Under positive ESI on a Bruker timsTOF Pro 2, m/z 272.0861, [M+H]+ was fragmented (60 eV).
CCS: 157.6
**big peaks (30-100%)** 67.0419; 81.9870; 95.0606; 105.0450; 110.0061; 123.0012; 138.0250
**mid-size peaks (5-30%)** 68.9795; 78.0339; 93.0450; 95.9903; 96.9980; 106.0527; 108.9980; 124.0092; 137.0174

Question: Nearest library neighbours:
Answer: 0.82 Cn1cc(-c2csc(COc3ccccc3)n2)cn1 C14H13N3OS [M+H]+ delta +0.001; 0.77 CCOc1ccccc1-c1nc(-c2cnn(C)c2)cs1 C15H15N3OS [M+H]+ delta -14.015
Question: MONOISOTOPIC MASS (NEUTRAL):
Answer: 271.0779
Question: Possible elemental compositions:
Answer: C11H14FN3O2S (-0.9 ppm), C14H13N3OS (+3.3 ppm), C9H19FNO3PS (-7.0 ppm), C11H11F2N3O3 (+7.3 ppm), C16H14ClNO (+9.0 ppm); 27 CHNOPSFCl formulas within 10 ppm
Question: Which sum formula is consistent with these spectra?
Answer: C14H13N3OS
Question: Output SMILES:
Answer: COc1ccccc1-c1nc(-c2cnn(C)c2)cs1
